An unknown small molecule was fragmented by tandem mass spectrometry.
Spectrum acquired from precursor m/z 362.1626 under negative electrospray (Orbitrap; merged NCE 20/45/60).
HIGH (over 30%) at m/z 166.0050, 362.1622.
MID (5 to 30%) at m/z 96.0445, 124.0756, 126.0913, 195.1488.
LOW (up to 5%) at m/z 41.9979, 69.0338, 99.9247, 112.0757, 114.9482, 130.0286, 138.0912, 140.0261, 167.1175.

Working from [M-H]-: M = 362.1626 + 1.0073 = 363.1699 Da.
formula_candidates=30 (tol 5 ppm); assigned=C19H26ClN3O2; error=-4.1 ppm; rdbe=8
Reading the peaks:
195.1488 C11H19N2O-, loss of C8H6ClNO
166.0050 C8H5ClNO-, loss of C11H20N2O
130.0286 C8H4NO-, loss of C11H21ClN2O
126.0913 C7H12NO-, loss of C12H13ClN2O
124.0756 C7H10NO-, loss of C12H15ClN2O
96.0445 C5H6NO-, loss of C14H19ClN2O
69.0338 C4H5O-, loss of C15H20ClN3O
Substructure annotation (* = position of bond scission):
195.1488 *N1CCC(CC(=O)N2CCCC2)CC1
166.0050 *C(=O)Nc1cc(Cl)ccc1C
130.0286 *C(=O)Nc1cc(*)ccc1C
96.0445 *C(=O)N1CCCC1
Confirmed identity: N-(5-CHLORO-2-METHYLPHENYL)-4-[2-OXO-2-(PYRROLIDIN-1-YL)ETHYL]PIPERIDINE-1-CARBOXAMIDE, C19H26ClN3O2, Cc1ccc(Cl)cc1NC(=O)N1CCC(CC(=O)N2CCCC2)CC1
